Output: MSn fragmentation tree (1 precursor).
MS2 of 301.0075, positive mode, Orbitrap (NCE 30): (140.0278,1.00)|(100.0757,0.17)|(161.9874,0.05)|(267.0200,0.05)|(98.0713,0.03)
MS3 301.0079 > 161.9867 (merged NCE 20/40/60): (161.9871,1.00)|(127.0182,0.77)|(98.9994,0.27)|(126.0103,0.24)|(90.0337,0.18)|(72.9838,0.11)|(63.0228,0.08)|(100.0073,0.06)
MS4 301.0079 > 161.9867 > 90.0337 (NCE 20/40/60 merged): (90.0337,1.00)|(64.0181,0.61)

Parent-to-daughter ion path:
C11H11Cl2N4S+ -(C5H5N3S)-> C6H6Cl2N+ -(Cl2H2)-> C6H4N+
In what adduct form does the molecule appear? [M+H]+
Top-ranked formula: C11H10Cl2N4S
Structure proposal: Cc1cc2n(n1)SC(Nc1cc(Cl)ccc1Cl)N2
